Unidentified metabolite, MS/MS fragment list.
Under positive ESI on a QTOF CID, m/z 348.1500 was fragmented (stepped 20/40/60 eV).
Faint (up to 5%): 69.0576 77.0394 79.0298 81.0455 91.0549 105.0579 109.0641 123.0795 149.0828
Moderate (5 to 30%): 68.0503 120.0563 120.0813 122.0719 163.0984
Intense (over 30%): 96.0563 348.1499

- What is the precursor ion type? [M+H]+
- Neutral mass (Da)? 347.1416
- What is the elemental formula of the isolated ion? C16H22N5O2S+
- Name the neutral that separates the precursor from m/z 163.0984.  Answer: C8H11NO2S
- Are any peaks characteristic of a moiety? 77.0394 = phenyl
- Which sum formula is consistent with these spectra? C16H21N5O2S
- What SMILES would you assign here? CN(C)c1cccc(S(=O)(=O)N2CCN(c3cnccn3)CC2)c1
